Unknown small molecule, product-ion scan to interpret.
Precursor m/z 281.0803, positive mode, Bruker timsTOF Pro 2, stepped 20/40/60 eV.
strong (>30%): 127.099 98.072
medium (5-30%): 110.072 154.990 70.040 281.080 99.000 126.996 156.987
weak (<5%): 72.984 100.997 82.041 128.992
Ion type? [M+H]+. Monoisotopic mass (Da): 280.0727. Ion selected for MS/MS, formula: C12H14ClN4O2+. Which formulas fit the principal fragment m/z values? 127.099 C5H11N4+; 110.072 C5H8N3+; 98.072 C4H8N3+. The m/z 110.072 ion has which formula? C5H8N3+. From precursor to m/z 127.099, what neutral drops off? C7H3ClO2. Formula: C12H13ClN4O2. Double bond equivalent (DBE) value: 8. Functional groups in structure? amide, phenol, benzene ring, aryl chloride. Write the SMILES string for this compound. n1cn(CC)c(CNC(=O)c2cc(Cl)ccc2O)n1. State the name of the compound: 5-chloro-N-[(4-ethyl-4H-1,2,4-triazol-3-yl)methyl]-2-hydroxybenzamide.
